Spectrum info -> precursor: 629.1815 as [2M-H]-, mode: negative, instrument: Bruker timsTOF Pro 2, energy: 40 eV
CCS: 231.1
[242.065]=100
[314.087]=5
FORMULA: C14H18FNO4S
SMILES: Cc1cc(F)cc(C)c1S(=O)(=O)N(CCC(=O)O)C1CC1
